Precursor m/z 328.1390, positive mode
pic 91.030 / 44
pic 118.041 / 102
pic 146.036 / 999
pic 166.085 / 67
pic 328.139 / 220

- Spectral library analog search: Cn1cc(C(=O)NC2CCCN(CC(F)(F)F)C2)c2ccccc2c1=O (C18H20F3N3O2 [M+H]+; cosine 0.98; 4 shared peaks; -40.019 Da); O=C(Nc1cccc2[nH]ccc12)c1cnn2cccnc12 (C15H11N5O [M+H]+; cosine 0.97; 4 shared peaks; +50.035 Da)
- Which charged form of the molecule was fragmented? [M+H]+
- Molecular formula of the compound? C14H16F3N5O
- Peak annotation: 166.085 C7H11F3N+; 146.036 C7H4N3O+
- Best-matching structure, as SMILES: O=C(NC1CCN(CC(F)(F)F)CC1)c1cnn2ccncc12
- Instrument: Bruker timsTOF Pro 2
- Collision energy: stepped 20/40/60 eV
- CCS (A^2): 170.8
